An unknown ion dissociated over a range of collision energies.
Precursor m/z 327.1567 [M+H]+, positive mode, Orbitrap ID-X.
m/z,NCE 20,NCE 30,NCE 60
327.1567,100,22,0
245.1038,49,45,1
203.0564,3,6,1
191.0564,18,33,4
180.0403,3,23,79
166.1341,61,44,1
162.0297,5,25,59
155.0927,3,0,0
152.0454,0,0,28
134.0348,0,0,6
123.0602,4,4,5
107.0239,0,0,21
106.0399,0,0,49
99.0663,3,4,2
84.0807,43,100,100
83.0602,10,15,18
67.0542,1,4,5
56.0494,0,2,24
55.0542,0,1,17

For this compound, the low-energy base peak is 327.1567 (C16H19N6O2+) and the high-energy base peak is 84.0807 (C5H10N+).
Fragments	245.1038 C12H13N4O2+, 191.0564 C8H7N4O2+, 166.1341 C9H16N3+, 162.0297 C7H4N3O2+, 106.0399 C5H4N3+, 84.0807 C5H10N+, 83.0602 C4H7N2+, 56.0494 C3H6N+
Formula	C16H18N6O2
Smiles	c1cnc2[nH]c(=O)[nH]c2c1C(=O)N1CCC(n2cc(C)cn2)CC1
